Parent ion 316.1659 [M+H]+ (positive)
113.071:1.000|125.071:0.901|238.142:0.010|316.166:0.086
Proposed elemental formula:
C17H21N3O3
Annotate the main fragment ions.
125.071 C6H9N2O+; 113.071 C5H9N2O+
SMILES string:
COc1nn(C)cc1CNC(=O)C1(c2ccccc2)CC(O)C1
Which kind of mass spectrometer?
Orbitrap ID-X
Collision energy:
NCE 15%
